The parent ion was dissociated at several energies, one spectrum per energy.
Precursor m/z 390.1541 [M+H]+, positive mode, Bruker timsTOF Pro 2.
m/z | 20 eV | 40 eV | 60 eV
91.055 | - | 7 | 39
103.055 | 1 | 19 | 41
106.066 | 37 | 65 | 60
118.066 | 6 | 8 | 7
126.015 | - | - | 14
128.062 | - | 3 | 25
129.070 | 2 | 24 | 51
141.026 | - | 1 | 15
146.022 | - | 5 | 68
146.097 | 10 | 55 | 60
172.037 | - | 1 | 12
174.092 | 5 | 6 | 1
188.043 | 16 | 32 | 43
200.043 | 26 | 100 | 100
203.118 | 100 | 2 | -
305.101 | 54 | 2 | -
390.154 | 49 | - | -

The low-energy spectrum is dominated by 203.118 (C12H15N2O+), the high-energy spectrum by 200.043 (C8H5F3N3+).
- Molecular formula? C19H18F3N5O
- SMILES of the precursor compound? O=C(NC1CC1)C(NCc1nnc2ccc(C(F)(F)F)cn12)c1ccccc1
